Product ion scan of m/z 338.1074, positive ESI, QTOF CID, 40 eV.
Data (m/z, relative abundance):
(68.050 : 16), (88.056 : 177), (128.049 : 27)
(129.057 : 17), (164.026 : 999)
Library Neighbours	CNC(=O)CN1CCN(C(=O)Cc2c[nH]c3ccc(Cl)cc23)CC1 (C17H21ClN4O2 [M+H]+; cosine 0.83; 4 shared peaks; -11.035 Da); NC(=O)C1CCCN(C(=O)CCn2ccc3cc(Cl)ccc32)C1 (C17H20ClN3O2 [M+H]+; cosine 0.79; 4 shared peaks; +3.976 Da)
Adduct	[M+H]+
Neutral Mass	337.0993
Formula	C16H17ClFN3O2
Fragments	164.026 C9H7ClN+, 88.056 C4H7FN+
Name	(2S,4R)-1-[3-(5-chloro-1H-indol-1-yl)propanoyl]-4-fluoropyrrolidine-2-carboxamide
Smiles	NC(=O)C1CC(F)CN1C(=O)CCn1ccc2cc(Cl)ccc21
